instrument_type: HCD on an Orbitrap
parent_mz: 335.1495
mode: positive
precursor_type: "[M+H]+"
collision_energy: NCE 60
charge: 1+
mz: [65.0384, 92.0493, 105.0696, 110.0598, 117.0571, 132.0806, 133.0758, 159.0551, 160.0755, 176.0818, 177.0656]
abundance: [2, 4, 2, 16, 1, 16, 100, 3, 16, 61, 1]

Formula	C19H18N4O2
Precursor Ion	C19H19N4O2+
Fragments	176.0818 C9H10N3O+, 133.0758 C8H9N2+, 132.0806 C9H10N+
Smiles	Cc1ccc2ncc(C(=O)NC(C)c3ccc4c(c3)CC(=O)N4)n2c1
